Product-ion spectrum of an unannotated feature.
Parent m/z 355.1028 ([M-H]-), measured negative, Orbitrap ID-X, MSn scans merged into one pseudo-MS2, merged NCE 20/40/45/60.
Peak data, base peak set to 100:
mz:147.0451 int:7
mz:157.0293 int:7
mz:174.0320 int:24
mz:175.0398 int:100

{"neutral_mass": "356.1107", "fragments": "175.0398 C10H7O3-, 174.0320 C10H6O3-, 157.0293 C10H5O2-, 147.0451 C9H7O2-", "neutral_losses": "C6H12O6 (a hexose) to 175.0398", "formula": "C16H20O9", "rdbe": "7", "class": "Organooxygen compounds / Carbohydrates and carbohydrate conjugates", "np_class": "Polyketides; Naphthalenes; Naphthoquinones", "groups": "ketone, phenol, alcohol, glycoside, benzene ring", "smiles": "O=C1CCC(OC2OC(CO)C(O)C(O)C2O)c2c(O)ccc(O)c21", "name": "Juglanoside D"}
